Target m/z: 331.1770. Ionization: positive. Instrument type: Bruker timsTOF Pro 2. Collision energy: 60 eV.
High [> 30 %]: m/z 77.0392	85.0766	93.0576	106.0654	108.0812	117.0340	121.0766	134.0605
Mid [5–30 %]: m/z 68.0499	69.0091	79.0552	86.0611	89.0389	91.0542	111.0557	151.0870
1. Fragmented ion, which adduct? [M+H]+
2. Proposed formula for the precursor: C17H23N4O3+
3. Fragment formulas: 134.0605 C8H8NO+; 106.0654 C7H8N+; 85.0766 C4H9N2+
4. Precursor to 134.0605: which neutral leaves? C9H15N3O2
5. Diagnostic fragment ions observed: 77.0392 = phenyl
6. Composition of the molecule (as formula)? C17H22N4O3
7. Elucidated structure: CCCc1noc(CCCC(=O)Nc2ccc(C(N)=O)c(C)c2)n1
